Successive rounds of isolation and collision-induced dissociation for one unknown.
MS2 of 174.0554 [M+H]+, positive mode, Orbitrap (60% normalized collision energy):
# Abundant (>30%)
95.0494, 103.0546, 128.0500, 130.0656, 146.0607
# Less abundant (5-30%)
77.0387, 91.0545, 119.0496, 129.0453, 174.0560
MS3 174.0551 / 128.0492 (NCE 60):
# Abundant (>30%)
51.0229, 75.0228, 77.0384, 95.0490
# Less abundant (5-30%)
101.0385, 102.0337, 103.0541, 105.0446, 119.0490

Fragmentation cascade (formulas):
C10H8NO2+, minus CH2O2 gives C9H6N+
{"formula": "C10H7NO2", "class": "Quinolines and derivatives", "name": "Quinoline-3-carboxylic acid", "smiles": "O=C(O)c1cnc2ccccc2c1"}
